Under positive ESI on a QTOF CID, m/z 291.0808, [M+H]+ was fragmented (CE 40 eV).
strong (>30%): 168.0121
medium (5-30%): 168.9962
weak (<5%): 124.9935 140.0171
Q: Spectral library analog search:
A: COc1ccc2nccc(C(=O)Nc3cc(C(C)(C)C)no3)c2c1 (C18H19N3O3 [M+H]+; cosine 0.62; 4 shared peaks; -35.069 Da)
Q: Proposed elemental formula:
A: C14H14N2O3S
Q: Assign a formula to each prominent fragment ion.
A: 168.9962 C7H5O3S+, 168.0121 C7H6NO2S+
Q: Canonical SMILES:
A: CCN(C(=O)c1ccc(C(=O)OC)s1)c1ccncc1
